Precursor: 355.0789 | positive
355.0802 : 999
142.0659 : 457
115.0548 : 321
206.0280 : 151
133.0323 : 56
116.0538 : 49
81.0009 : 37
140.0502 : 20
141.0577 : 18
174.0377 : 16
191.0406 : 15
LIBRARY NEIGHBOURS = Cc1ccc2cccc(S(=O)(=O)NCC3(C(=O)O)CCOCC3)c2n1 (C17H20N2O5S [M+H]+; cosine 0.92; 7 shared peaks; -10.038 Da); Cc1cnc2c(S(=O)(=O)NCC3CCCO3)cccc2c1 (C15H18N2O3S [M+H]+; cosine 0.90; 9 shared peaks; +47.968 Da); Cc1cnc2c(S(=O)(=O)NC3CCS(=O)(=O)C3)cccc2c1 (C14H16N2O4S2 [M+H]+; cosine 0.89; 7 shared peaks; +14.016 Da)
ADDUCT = [M+H]+
FORMULA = C15H18N2O4S2
FRAGMENTS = 206.0280 C10H8NO2S+; 142.0659 C10H8N+; 133.0323 C5H9O2S+; 81.0009 CH5O2S+
SMILES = Cc1cnc2c(S(=O)(=O)NCC3(S(C)(=O)=O)CC3)cccc2c1
INSTRUMENT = Bruker timsTOF Pro 2
COLLISION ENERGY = 20/40/60 eV combined
CCS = 173.3
